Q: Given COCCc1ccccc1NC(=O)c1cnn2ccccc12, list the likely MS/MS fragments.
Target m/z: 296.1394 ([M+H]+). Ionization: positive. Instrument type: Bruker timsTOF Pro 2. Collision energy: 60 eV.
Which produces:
m/z 78.035;3 / 90.035;49 / 117.046;50 / 145.041;100
